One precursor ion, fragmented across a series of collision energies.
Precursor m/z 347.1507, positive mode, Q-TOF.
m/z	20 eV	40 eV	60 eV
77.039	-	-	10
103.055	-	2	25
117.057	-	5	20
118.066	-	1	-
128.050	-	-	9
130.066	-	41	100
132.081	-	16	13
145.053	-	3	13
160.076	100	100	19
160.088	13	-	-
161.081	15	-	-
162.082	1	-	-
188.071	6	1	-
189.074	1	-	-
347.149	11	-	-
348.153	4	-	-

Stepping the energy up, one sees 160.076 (C10H10NO+) lose its lead to 130.066 (C9H8N+).
Adduct	[M+H]+
Fragments	160.088 C9H10N3+, 160.076 C10H10NO+, 132.081 C9H10N+, 130.066 C9H8N+, 117.057 C8H7N+, 77.039 C6H5+
Formula	C20H18N4O2
Smiles	COc1cccc2[nH]cc(CC(=O)Nc3cccc(-c4cn[nH]c4)c3)c12
